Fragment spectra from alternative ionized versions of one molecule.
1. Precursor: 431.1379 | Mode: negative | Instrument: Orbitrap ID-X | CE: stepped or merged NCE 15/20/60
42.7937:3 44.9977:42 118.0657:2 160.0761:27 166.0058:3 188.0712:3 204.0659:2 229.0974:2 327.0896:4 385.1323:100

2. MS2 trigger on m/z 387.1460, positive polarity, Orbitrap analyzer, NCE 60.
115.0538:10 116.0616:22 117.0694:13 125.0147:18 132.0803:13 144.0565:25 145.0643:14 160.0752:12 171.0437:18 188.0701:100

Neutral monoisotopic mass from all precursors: 386.1397 from 431.1379 as [M+HCOO]-; 386.1387 from 387.1460 as [M+H]+.
Formula: C21H23ClN2O3
Fragments: from the [M+H]+ precursor, 188.0701 C11H10NO2+, 171.0437 C11H7O2+, 145.0643 C10H9O+, 125.0147 C7H6Cl+, 116.0616 C9H8+
Smiles: O=C1CCCc2cc(C(=O)N(CCCO)Cc3cccc(Cl)c3)ccc2N1
